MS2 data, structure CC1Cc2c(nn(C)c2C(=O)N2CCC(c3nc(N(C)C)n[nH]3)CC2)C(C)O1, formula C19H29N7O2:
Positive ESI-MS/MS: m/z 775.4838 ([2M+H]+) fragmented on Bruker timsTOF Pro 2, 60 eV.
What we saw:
149.069:25[C8H9N2O+] 193.097:53[C10H13N2O2+] 196.153:12 196.156:38[C9H18N5+] 222.137:26[C10H16N5O+] 388.246:100[C19H30N7O2+]
